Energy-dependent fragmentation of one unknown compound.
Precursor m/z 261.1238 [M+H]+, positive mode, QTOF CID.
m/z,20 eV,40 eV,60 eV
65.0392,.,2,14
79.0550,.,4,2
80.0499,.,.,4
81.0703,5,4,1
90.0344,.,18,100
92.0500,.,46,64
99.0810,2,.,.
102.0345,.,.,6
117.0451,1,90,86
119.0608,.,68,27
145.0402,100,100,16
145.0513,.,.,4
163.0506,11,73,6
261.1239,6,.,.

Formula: C14H16N2O3
Name: (oxan-3-yl)methyl 1H-indazole-4-carboxylate
Smiles: O=C(OCC1CCCOC1)c1cccc2[nH]ncc12
